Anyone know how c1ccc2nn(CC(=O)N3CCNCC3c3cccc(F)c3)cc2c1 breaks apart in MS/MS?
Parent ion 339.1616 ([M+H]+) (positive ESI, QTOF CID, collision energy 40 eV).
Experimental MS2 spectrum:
# Ion m/z	abundance	Annotation
72.0452	0.04	C3H6NO+
77.0395	0.03
103.0549	0.07
104.0510	0.04
131.0608	1.00	C8H7N2+
135.0584	0.03
138.0718	0.08	C8H9FN+
147.0606	0.04	C10H8F+
150.0720	0.07	C9H9FN+
159.0556	0.26	C9H7N2O+
164.0876	0.08	C10H11FN+
179.0981	0.05	C10H12FN2+
181.1138	0.04	C10H14FN2+
191.0987	0.09	C11H12FN2+
193.1139	0.03	C11H14FN2+
202.0980	0.13	C11H12N3O+
CCS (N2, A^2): 181.9
